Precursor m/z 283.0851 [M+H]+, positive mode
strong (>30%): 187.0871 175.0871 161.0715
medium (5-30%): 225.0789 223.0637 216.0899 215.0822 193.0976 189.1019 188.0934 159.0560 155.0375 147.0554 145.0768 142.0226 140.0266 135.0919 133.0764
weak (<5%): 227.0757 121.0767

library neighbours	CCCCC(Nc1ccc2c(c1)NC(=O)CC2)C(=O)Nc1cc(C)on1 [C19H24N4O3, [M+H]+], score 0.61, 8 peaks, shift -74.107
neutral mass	282.0771
candidate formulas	C13H15ClN2O3 (+2.5 ppm), C9H13F3N4OS (+5.7 ppm), C7H16ClN6O2P (+6.2 ppm); 35 CHNOPSFCl formulas within 10 ppm
formula	C13H15ClN2O3
fragments	225.0789 C11H14ClN2O+; 189.1019 C11H13N2O+; 188.0934 C11H12N2O+; 187.0871 C11H11N2O+; 175.0871 C10H11N2O+; 161.0715 C9H9N2O+; 140.0266 C7H7ClN+; 133.0764 C8H9N2+
smiles	C1CCN(c2ccc(NC(=O)COC)cc2Cl)C1=O
instrument	Bruker timsTOF Pro 2
collision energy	40 eV
ccs	165.8
